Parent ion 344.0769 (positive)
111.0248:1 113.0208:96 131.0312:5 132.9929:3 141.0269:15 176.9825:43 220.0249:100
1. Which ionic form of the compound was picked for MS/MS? [M+H]+
2. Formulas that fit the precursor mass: C13H9F4N5O2 (+1.1 ppm), C15H15F2NO4S (+1.9 ppm), C12H13F4NO6 (+5.0 ppm), C7H14ClF4N5O4 (+7.5 ppm), C13H9N7O5 (+9.1 ppm); 92 CHNOPSFCl formulas within 10 ppm
3. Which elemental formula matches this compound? C15H15F2NO4S
4. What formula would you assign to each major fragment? 220.0249 C8H8F2NO2S+, 176.9825 C6H3F2O2S+, 113.0208 C6H3F2+
5. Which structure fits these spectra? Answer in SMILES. COc1ccccc1OCCNS(=O)(=O)c1cc(F)cc(F)c1
6. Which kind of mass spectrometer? Bruker timsTOF Pro 2
7. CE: 20/40/60 eV combined
8. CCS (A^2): 181.9
